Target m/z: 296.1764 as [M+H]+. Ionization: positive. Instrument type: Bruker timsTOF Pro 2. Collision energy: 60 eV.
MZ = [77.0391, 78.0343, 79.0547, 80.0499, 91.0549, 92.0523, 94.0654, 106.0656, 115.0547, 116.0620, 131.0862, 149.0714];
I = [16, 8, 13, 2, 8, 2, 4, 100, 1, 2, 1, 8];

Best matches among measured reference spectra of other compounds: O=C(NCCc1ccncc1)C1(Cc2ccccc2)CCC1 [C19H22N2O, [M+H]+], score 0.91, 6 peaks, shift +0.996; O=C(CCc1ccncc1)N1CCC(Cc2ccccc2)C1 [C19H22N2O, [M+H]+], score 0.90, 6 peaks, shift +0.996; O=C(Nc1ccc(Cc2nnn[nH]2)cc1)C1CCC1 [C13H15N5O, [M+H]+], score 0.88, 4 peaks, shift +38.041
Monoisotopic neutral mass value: 295.1685
Give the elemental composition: C18H21N3O
What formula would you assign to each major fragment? 149.0714 C8H9N2O+, 106.0656 C7H8N+, 94.0654 C6H8N+, 91.0549 C7H7+, 79.0547 C6H7+, 78.0343 C5H4N+, 77.0391 C6H5+
Any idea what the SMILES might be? Cc1ccncc1CNC(=O)NCC1CC1c1ccccc1
